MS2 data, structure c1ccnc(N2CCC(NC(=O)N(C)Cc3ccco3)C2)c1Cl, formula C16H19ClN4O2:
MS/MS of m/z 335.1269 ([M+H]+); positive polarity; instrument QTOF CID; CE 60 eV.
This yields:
MZ|I(rel)|Annotation
81.0341|999|C5H5O+
111.9953|496|C5H3ClN+
129.0216|77|C5H6ClN2+
141.0219|283|C6H6ClN2+
153.0221|137|C7H6ClN2+
166.0296|263|
179.0375|130|C9H8ClN2+
181.0532|184|C9H10ClN2+
